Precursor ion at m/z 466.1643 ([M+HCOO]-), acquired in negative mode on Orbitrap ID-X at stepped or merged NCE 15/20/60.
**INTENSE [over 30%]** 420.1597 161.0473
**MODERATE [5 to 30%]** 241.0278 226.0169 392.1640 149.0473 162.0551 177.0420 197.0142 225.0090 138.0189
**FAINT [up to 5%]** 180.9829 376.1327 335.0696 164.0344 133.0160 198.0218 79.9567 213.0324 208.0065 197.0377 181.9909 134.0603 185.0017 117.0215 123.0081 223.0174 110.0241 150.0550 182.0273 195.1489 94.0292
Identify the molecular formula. C20H27N3O5S. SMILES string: CC1Oc2ccc(S(=O)(=O)N3CCC(C(=O)NC4CCCC4)CC3)cc2NC1=O.
